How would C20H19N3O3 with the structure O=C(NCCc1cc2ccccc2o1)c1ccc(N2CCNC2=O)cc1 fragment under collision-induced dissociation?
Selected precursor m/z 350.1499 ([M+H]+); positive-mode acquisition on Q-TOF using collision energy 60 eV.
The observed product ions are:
peakList = [(91.055, 53.3, "C7H7+"), (105.058, 66.3, "C7H7N+"), (115.055, 87.7, "C9H7+"), (117.070, 99.1, "C9H9+"), (118.042, 4.8), (118.068, 27.9), (120.081, 16.2, "C8H10N+"), (127.055, 17.2, "C10H7+"), (133.052, 4.5, "C8H7NO+"), (133.076, 6.0, "C8H9N2+"), (145.065, 10.9, "C10H9O+"), (146.060, 4.2, "C9H8NO+"), (161.072, 25.9, "C9H9N2O+"), (163.087, 16.4, "C9H11N2O+"), (189.066, 100.0, "C10H9N2O2+")]
